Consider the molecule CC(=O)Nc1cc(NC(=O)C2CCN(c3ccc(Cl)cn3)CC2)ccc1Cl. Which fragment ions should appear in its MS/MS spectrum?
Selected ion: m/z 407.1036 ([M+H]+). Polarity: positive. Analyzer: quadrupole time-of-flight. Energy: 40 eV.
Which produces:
#mass/charge	norm. int. (%)	Annotation
141.022	100	C6H6ClN2+
223.064	63	C11H12ClN2O+
195.069	51	C10H12ClN2+
205.053	13	C11H10ClN2+
167.037	12	C8H8ClN2+
193.053	8	C10H10ClN2+
129.022	6	C5H6ClN2+
95.049	3	C6H7O+
179.038	2
195.032	2	C9H8ClN2O+
Ion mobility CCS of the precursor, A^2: 187.7
